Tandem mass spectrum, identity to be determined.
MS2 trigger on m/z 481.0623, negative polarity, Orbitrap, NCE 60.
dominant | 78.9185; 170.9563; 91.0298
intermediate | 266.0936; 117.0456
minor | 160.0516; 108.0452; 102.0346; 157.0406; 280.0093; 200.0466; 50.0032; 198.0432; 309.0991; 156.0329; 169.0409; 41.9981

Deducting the [M-H]- adduct from the precursor gives 481.0623 + 1.0073 = 482.0696 Da.
The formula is C21H19BrN6O3 (-1.3 ppm, RDBE 15).
Interpreting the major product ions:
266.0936 C15H12N3O2-, loss of C6H6BrN3O
170.9563 C5H4BrN2-, loss of C16H14N4O3
160.0516 C8H6N3O-, loss of C13H12BrN3O2
117.0456 C7H5N2-, loss of C14H13BrN4O3
108.0452 C6H6NO-, loss of C15H12BrN5O2
102.0346 C7H4N-, loss of C14H14BrN5O3
91.0298 C5H3N2-, loss of C16H15BrN4O3
78.9185 Br-, loss of C21H18N6O3; bromide
Portions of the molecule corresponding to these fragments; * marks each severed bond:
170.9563 *Nc1cccc(Br)n1
160.0516 *n1nc(C(N)=O)c2ccccc21
117.0456 *c1nn(*)c2ccccc12
91.0298 *Nc1cccc(*)n1
Conclusion: Complement factor D-IN-1, C21H19BrN6O3, NC(=O)c1nn(CC(=O)N2C(C(=O)Nc3cccc(Br)n3)CC3CC32)c2ccccc12.
Chemotaxonomic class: Amino acids, peptides, and analogues
